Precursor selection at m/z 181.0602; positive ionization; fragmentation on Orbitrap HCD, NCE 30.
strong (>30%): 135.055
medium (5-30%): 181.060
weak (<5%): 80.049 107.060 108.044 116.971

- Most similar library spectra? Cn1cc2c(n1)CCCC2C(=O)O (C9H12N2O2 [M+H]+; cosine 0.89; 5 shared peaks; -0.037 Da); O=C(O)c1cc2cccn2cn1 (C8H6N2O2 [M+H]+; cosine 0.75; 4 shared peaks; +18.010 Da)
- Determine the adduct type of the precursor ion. [M+H]+
- Identify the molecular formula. C8H8N2O3
- Annotate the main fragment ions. 135.055 C7H7N2O+; 107.060 C6H7N2+
- Ring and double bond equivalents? 6
- Compound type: Carboxylic acids and derivatives / Amino acids, peptides, and analogues
- Tentative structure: O=C(O)CNC(=O)c1cccnc1
- Name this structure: Nicotinuric acid
